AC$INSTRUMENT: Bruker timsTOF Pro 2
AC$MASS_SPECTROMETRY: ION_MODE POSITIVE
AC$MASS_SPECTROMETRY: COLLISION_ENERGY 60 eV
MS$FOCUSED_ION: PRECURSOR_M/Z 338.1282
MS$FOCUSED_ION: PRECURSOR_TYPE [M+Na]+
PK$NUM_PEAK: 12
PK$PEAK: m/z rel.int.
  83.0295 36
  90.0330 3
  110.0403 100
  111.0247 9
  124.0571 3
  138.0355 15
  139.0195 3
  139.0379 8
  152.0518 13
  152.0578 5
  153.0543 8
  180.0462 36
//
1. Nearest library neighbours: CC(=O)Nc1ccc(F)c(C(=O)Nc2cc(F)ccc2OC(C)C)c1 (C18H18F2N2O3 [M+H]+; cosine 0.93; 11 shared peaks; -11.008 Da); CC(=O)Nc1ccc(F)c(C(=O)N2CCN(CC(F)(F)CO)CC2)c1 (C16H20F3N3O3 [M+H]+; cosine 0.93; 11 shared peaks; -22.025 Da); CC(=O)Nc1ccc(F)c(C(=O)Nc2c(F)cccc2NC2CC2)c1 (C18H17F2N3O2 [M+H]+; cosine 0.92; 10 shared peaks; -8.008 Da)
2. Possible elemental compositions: C19H22ClNO (0.0 ppm), C11H24Cl2FN5 (-1.0 ppm), C14H19F2N3O3 (-1.5 ppm), C17H18FN3O2 (+2.1 ppm), C14H22FN3O2S (-8.6 ppm); 34 CHNOPSFCl formulas within 10 ppm
3. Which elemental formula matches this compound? C17H18FN3O2
4. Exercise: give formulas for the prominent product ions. 180.0462 C9H7FNO2+, 152.0518 C8H7FNO+, 138.0355 C7H5FNO+, 110.0403 C6H5FN+, 83.0295 C5H4F+
5. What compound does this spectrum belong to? N-(8-fluoro-3,4-dihydro-2H-1-benzopyran-4-yl)-4H,5H,6H,7H-pyrazolo[1,5-a]pyridine-2-carboxamide
6. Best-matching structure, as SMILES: O=C(NC1CCOc2c(F)cccc21)c1cc2n(n1)CCCC2
